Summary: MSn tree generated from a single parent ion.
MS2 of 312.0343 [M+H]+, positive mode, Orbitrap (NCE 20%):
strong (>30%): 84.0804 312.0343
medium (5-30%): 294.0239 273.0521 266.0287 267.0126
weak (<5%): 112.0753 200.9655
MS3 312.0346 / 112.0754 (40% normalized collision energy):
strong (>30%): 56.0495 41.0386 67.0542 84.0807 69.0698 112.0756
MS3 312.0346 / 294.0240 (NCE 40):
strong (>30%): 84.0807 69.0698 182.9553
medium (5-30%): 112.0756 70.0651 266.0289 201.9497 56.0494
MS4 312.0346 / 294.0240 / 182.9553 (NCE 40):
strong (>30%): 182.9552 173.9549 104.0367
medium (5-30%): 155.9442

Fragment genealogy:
C12H15BrN3O2+, minus C6H5BrN2O gives C6H10NO+
C12H15BrN3O2+, minus H2O gives C12H13BrN3O+, minus C6H9NO gives C6H4BrN2+
{"formula": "C12H14BrN3O2", "smiles": "n1cc(Br)ccc1C(=O)NC1CCCCNC1=O"}
